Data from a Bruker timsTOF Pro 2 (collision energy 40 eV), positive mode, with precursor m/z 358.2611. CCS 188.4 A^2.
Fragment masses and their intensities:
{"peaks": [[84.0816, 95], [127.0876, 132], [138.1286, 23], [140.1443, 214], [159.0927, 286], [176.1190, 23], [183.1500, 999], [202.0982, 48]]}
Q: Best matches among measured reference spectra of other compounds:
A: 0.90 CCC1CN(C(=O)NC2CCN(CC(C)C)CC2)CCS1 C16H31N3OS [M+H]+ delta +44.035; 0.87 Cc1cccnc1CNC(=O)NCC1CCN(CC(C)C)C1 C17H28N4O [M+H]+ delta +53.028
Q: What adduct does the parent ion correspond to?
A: [M+H]+
Q: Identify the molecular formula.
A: C20H31N5O
Q: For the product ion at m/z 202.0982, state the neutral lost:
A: C9H20N2
Q: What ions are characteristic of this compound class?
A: 84.0816 = tetrahydropyridinium (piperidine type)
Q: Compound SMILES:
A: CC(C)CN1CCC(NC(=O)NCCc2nn(C)c3ccccc23)CC1
